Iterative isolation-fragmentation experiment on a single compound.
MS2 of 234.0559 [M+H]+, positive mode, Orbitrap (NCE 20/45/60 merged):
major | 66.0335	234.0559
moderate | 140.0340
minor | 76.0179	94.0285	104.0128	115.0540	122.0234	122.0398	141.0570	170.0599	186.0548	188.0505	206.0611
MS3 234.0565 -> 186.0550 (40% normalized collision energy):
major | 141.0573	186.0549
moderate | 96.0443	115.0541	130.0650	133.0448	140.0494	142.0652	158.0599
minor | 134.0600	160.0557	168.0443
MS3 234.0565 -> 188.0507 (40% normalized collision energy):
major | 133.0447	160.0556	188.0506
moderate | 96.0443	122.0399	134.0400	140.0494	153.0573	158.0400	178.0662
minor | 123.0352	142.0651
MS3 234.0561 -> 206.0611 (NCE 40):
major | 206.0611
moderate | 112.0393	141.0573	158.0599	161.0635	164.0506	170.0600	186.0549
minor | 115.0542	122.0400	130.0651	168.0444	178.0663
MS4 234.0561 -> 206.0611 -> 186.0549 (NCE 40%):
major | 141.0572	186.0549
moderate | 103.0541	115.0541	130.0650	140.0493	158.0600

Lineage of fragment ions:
C12H9FNO3+ -(CHFO)-> C11H8NO2+
C12H9FNO3+ -(CH2O2)-> C11H7FNO+
C12H9FNO3+ -(CO)-> C11H9FNO2+ -(FH)-> C11H8NO2+
Provide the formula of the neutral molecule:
C12H8FNO3
Compound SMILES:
O=C(O)c1ccnc(Oc2ccccc2F)c1
